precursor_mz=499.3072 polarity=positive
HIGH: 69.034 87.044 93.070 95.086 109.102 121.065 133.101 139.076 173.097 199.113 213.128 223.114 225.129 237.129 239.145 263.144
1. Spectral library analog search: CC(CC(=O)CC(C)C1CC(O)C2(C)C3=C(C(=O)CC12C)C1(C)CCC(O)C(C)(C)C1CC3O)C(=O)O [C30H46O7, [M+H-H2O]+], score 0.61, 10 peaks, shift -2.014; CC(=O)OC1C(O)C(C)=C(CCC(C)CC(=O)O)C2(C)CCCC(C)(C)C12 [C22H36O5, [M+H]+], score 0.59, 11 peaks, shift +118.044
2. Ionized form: [M+H-H2O]+
3. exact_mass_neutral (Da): 516.3087
4. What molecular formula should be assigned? C30H44O7
5. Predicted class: Lipids and lipid-like molecules > Prenol lipids
6. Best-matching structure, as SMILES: CC(CC(=O)CC(C)C1CC(=O)C2(C)C3=C(C(=O)CC12C)C1(C)CCC(O)C(C)(C)C1CC3O)C(=O)O
7. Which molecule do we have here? Ganoderic acid B
8. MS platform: Orbitrap ID-X
9. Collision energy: 60% (normalized)
